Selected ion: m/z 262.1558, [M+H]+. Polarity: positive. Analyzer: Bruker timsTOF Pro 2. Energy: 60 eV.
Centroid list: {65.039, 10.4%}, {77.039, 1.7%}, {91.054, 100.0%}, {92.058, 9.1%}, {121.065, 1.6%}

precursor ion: C14H20N3O2+
formula: C14H19N3O2
groups: methoxy, tertiary amine, benzene ring
smiles: COc1ccccc1CN(C)C(C)c1nc(C)no1
name: [(2-methoxyphenyl)methyl](methyl)[1-(3-methyl-1,2,4-oxadiazol-5-yl)ethyl]amine
